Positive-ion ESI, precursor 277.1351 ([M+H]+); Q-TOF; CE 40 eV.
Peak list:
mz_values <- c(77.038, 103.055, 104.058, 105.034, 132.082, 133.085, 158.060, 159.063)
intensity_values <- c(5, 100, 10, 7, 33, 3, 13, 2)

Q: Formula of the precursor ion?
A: C15H18FN2O2+
Q: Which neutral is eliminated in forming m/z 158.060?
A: C5H10FNO
Q: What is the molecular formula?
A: C15H17FN2O2
Q: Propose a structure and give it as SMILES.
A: c1(-c2cnc(CN3CC(F)CC3CO)o2)ccccc1
